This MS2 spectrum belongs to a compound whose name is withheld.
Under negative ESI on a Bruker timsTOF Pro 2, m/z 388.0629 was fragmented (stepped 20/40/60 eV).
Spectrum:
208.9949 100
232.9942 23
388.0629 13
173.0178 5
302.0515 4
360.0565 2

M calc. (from [M-H]-): 388.0629 + 1.0073 = 389.0702 Da
Mass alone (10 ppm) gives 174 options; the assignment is C17H16ClN5O2S, error -2.9 ppm, RDBE 12.
With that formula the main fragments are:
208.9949 C9H6ClN2S-, loss of C8H9N3O2
173.0178 C9H5N2S-, loss of C8H10ClN3O2
Bond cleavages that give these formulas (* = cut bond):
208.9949 *Nc1nc(-c2ccccc2Cl)cs1
173.0178 *Nc1nc(-c2ccccc2*)cs1
Best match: CC1(Cn2cc(C(=O)Nc3nc(-c4ccccc4Cl)cs3)nn2)COC1 [C17H16ClN5O2S]
